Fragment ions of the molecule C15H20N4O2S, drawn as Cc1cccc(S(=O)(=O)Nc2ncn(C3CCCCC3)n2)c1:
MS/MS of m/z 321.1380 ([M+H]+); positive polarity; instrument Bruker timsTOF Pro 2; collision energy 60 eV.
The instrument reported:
> 173.083 11
> 146.072 24
> 145.076 3
> 133.077 3
> 119.061 11
> 118.061 4
> 104.050 6
> 91.055 100
> 84.044 21
> 77.039 3
> 65.039 4
CCS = 180.9
